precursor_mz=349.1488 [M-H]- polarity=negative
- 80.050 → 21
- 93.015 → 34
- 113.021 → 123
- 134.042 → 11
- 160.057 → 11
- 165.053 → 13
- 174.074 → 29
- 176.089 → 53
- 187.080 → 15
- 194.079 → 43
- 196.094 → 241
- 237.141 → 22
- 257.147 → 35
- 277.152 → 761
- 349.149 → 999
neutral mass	350.1554
formula	C17H20F2N4O2
precursor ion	C17H19F2N4O2-
fragments	196.094 C11H12F2N-; 194.079 C11H10F2N-; 113.021 C6H3F2-
rdbe	9
smiles	N1(CCc2cn(CC(=O)O)nn2)CCC(c2cccc(F)c2F)CC1
instrument	Bruker timsTOF Pro 2
collision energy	20/40/60 eV combined
ccs	179.3
